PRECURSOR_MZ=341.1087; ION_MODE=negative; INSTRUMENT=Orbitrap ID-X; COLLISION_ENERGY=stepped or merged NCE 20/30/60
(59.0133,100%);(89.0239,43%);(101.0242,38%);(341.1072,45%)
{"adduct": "[M-H]-", "formula": "C12H22O11", "fragments": "101.0242 C4H5O3-, 89.0239 C3H5O3-, 59.0133 C2H3O2-", "class": "Organic oxygen compounds > Organooxygen compounds", "smiles": "OCC1OC(OCC2OC(O)C(O)C(O)C2O)C(O)C(O)C1O", "name": "melibiose", "reported_from": "Escherichia coli, Homo sapiens and others"}
